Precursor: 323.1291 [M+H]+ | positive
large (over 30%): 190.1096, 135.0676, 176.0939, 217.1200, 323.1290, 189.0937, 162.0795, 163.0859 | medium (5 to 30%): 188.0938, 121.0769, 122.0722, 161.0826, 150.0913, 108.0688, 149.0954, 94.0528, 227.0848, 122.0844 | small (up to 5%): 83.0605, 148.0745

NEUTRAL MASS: 322.1212
CANDIDATE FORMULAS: C13H15F5N4 (+0.4 ppm), C13H18N6O2S (+2.0 ppm), C8H13F3N10O (-2.4 ppm), C18H20F2OS (+4.8 ppm); 57 CHNOPSFCl formulas within 10 ppm
FORMULA: C13H18N6O2S
FRAGMENTS: 190.1096 C9H12N5+; 176.0939 C8H10N5+; 135.0676 C6H7N4+
SMILES: Cc1nnc2ccc(N3CCN(S(=O)(=O)C4CC4)CC3)nn12
NAME: 1-(cyclopropanesulfonyl)-4-{3-methyl-[1,2,4]triazolo[4,3-b]pyridazin-6-yl}piperazine
INSTRUMENT: Bruker timsTOF Pro 2
COLLISION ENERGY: 40 eV
CCS: 168.8
